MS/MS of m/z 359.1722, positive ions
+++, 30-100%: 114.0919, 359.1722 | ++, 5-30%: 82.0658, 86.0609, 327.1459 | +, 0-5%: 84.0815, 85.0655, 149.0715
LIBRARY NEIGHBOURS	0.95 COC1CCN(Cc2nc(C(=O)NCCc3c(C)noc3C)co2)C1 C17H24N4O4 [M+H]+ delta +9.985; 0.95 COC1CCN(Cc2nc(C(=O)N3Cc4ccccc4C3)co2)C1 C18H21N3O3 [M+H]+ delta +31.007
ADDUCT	[M+H]+
FORMULA	C18H22N4O4
FRAGMENTS	327.1459 C17H19N4O3+, 114.0919 C6H12NO+, 86.0609 C4H8NO+, 84.0815 C5H10N+, 82.0658 C5H8N+
NEUTRAL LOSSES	CH4O (methanol) to 327.1459
RDBE	10
SMILES	COC1CCN(Cc2nc(C(=O)N3CCc4ccnc(O)c4C3)co2)C1
INSTRUMENT	Bruker timsTOF Pro 2
COLLISION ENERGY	stepped 20/40/60 eV
CCS	180.5
